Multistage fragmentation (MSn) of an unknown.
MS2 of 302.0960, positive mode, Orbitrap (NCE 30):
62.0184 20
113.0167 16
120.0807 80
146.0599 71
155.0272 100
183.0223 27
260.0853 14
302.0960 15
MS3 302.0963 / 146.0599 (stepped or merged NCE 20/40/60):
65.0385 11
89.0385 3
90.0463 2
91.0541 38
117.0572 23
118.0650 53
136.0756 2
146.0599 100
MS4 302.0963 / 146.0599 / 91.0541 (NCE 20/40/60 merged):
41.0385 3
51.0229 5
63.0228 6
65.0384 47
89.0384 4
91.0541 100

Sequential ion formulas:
C15H16N3O2S+, minus C6H8N2OS gives C9H8NO+, minus C2HNO gives C7H7+
adduct	[M+H]+
formula	C15H15N3O2S
smiles	CC(=O)Nc1nc(CC(=O)N2CCc3ccccc32)cs1
